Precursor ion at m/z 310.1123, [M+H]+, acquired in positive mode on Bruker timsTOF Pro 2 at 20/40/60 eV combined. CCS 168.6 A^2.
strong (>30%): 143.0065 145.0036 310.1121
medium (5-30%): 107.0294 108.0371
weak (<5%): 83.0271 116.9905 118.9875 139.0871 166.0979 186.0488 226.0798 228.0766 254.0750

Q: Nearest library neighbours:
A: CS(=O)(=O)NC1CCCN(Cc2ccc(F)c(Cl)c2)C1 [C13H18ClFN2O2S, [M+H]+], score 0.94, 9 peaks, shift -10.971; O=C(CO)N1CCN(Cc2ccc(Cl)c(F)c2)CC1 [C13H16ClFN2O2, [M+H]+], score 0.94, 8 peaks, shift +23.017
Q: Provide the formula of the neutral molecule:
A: C15H17ClFN3O
Q: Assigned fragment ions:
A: 226.0798 C12H14ClFN+, 143.0065 C7H5ClF+, 108.0371 C7H5F+, 107.0294 C7H4F+
Q: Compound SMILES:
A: C1CC(c2nc(C)no2)CN(Cc2c(F)cccc2Cl)C1
